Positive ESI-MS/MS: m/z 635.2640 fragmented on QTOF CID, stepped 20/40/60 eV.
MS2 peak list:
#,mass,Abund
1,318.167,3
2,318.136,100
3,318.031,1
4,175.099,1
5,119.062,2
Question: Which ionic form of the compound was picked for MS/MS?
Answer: [2M+H]+
Question: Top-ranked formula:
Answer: C18H15N5O
Question: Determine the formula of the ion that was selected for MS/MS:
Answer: C36H31N10O2+
Question: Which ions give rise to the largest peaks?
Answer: 318.136 C18H16N5O+
Question: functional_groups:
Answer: amide; nitrile; benzene ring
Question: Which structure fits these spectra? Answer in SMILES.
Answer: Cc1nc(-c2cccc(NC(=O)Cc3ccc(C#N)cc3)c2)n[nH]1
Question: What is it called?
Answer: 2-(4-cyanophenyl)-N-[3-(5-methyl-1H-1,2,4-triazol-3-yl)phenyl]acetamide
